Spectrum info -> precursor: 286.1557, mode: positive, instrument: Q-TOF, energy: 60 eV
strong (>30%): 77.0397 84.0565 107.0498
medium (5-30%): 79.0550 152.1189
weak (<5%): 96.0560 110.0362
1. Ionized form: [M+H]+
2. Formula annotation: C16H19N3O2
3. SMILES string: c1c(NC(=O)Cc2cccc(O)c2)n[nH]c1C1CCCC1
